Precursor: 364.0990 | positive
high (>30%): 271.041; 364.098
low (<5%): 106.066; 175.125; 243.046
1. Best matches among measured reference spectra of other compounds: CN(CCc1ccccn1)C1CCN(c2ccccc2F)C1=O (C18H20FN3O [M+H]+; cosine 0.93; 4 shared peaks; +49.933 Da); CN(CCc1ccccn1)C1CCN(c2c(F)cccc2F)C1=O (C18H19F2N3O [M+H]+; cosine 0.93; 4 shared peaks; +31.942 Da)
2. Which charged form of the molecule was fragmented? [M+H]+
3. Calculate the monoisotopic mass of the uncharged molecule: 363.0905
4. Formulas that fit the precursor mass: C12H23ClFNO6S (-0.4 ppm), C18H19Cl2N3O (+3.3 ppm), C11H13ClF3N9 (-4.8 ppm); 109 CHNOPSFCl formulas within 10 ppm
5. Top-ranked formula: C18H19Cl2N3O
6. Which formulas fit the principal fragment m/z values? 271.041 C12H13Cl2N2O+
7. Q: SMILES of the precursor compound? CN(CCc1ccccn1)C1CCN(c2ccc(Cl)cc2Cl)C1=O
8. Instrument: Bruker timsTOF Pro 2
9. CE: 20 eV
